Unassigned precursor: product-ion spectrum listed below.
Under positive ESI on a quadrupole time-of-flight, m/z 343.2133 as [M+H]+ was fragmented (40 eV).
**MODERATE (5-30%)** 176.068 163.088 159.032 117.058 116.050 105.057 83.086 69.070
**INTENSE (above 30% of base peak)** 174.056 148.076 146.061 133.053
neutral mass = 342.2056
precursor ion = C19H27N4O2+
fragments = 133.053 C6H5N4+, 105.057 C7H7N+, 83.086 C6H11+, 69.070 C5H9+
formula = C19H26N4O2
rdbe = 9
groups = amide; methoxy; benzene ring
smiles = COc1ccc(-n2cc(C(=O)NC3CCC(C)(C)CC3C)nn2)cc1
